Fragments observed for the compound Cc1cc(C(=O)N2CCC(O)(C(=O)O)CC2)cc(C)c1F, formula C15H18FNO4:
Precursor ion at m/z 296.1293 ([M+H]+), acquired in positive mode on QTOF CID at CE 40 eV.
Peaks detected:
77.0392	3
103.0547	9
123.0607	43
151.0561	100
